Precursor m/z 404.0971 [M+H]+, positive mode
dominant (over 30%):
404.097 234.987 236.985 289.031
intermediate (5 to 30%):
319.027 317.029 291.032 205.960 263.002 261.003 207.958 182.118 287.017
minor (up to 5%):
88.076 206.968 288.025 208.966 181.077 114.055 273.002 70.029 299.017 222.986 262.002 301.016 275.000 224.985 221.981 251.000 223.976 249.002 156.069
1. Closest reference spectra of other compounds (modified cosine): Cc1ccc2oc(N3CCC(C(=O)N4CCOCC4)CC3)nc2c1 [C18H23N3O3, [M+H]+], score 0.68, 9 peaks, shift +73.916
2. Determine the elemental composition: C19H22BrN3O2
3. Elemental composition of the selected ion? C19H23BrN3O2+
4. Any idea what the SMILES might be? O=C(C1CCN(c2ccc3cccc(Br)c3n2)CC1)N1CCOCC1
5. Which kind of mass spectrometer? Bruker timsTOF Pro 2
6. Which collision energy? 20/40/60 eV combined
7. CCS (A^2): 186.6
